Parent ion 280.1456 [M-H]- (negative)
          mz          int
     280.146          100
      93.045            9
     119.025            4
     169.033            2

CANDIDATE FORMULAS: C17H19N3O (+0.2 ppm), C9H21ClFN7 (-0.8 ppm), C7H17F2N9O (+1.6 ppm), C14H20FN3O2 (-3.8 ppm), C12H19F4N3 (+4.9 ppm); 6 CHNOPSFCl formulas within 5 ppm
FORMULA: C17H19N3O
FRAGMENTS: 119.025 C6H3N2O-, 93.045 C5H5N2-
SMILES: O=C(Nc1ccncc1)N1CCC(Cc2ccccc2)C1
INSTRUMENT: Orbitrap ID-X
COLLISION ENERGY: NCE 20
